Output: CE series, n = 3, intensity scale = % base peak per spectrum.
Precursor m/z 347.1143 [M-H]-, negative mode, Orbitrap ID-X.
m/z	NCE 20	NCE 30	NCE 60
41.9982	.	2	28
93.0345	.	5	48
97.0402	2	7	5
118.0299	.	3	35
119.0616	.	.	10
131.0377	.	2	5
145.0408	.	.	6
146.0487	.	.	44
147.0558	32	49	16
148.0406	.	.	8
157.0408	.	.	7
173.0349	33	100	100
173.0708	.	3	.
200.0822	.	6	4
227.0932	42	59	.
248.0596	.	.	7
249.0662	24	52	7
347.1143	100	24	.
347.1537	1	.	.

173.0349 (C9H5N2O2-) becomes the base peak at high energy, while 347.1143 (C19H15N4O3-) holds that role at low energy.
Fragments	249.0662 C15H9N2O2-, 173.0349 C9H5N2O2-, 147.0558 C8H7N2O-, 146.0487 C8H6N2O-, 118.0299 C7H4NO-, 93.0345 C6H5O-, 41.9982 CNO-
Formula	C19H16N4O3
Smiles	Cn1cc(Oc2ccccc2C(=O)Nc2ccc3c(c2)CC(=O)N3)cn1
